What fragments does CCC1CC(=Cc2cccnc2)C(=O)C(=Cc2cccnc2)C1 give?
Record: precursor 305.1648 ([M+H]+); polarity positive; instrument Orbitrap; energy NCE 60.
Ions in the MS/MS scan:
93.057 : 100, 184.076 : 64, 198.092 : 40, 156.081 : 28,
275.119 : 27, 92.050 : 16, 118.065 : 12, 247.124 : 11,
170.097 : 10, 183.068 : 10, 130.065 : 9, 80.049 : 8,
180.081 : 8, 94.029 : 7, 79.042 : 7, 212.108 : 7
